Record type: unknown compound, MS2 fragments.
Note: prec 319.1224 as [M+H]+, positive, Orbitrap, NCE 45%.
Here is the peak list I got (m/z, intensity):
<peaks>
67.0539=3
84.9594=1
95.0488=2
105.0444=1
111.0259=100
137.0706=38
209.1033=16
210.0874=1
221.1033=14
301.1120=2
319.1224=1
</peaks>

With [M+H]+ as the ion type, we get M = 319.1224 - 1.0073 = 318.1151.
Neutral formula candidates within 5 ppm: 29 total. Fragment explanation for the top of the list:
C15H18N4O2S +0.2 ppm, 99%
C10H19ClN8S +2.9 ppm, 75%
C12H19FN4O3S -3.4 ppm, 99%
C10H18F4N4OS +4.3 ppm, 68%
C13H23N2O3PS -5.0 ppm, 82%
Rather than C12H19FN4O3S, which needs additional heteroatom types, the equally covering C15H18N4O2S is selected (+0.2 ppm, RDBE 9).
Explained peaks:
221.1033 C10H13N4O2+, loss of C5H6S
209.1033 C9H13N4O2+, loss of C6H6S
111.0259 C6H7S+, loss of C9H12N4O2
Q: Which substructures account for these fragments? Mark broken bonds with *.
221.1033 *CNC(=O)c1cc(N2CCOCC2)ncn1
209.1033 *NC(=O)c1cc(N2CCOCC2)ncn1
111.0259 *CCc1cccs1
In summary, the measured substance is O=C(NCCc1cccs1)c1cc(N2CCOCC2)ncn1, of composition C15H18N4O2S.
